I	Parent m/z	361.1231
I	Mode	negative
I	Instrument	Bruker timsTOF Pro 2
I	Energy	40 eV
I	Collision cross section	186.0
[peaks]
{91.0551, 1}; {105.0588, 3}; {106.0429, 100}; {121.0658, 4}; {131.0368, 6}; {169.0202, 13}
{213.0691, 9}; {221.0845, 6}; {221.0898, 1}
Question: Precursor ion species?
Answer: [M-H]-
Question: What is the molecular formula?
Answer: C18H22N2O4S
Question: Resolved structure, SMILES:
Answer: COc1ccccc1CC(=O)Nc1cc(S(=O)(=O)N(C)C)ccc1C
